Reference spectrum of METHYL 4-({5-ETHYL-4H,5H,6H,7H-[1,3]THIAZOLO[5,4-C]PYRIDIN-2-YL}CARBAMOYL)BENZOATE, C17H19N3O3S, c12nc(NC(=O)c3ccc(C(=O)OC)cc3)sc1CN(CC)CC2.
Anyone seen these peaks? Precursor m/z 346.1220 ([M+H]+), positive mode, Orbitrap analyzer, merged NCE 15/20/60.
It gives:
strong (>30%): 163.039 289.064
medium (5-30%): 58.065 135.044 346.121
weak (<5%): 103.018 153.055
